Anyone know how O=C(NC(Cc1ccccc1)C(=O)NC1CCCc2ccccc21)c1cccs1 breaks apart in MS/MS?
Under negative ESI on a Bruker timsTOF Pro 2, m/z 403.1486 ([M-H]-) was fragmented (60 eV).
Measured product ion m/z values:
82.997;86  91.055;10  97.004;100  116.050;11  116.053;5  144.082;7  187.052;30  228.091;6
